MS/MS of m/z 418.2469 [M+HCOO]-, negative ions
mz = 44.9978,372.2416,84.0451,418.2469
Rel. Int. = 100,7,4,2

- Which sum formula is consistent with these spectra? C20H31N5O2
- Give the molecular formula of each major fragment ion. 372.2416 C20H30N5O2-; 84.0451 C4H6NO-
- Substructure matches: amide; urea; piperidine; pyrrolidine; imidazole
- Predicted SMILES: CC1CCN(C(=O)N2CC(CNC(=O)C3CC3)C(c3cncn3C)C2)CC1
- MS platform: Orbitrap ID-X
- CE: merged NCE 15/20/60
